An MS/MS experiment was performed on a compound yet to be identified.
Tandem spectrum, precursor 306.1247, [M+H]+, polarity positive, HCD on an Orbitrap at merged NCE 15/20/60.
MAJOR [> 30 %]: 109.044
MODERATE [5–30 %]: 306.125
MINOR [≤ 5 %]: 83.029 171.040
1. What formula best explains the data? C15H16FN3O3
2. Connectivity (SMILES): CCOC(=O)c1cc(C(=O)NCc2cccc(F)c2)nn1C
